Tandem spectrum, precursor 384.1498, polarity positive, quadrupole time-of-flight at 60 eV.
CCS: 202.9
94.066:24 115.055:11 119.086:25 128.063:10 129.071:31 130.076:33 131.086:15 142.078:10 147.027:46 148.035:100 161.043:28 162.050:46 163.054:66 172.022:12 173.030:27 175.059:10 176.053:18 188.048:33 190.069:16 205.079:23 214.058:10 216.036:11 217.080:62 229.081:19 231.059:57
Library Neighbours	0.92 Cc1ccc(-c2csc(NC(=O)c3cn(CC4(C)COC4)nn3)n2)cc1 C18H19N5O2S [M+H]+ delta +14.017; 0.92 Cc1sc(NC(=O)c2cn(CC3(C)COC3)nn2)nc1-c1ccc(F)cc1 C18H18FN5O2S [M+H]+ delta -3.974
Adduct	[M+H]+
Formula	C19H21N5O2S
Rdbe	12
Groups	amide; benzene ring; thiazole
Smiles	Cc1ccc(-c2csc(NC(=O)c3cn(CC4(C)COC4)nn3)n2)cc1C
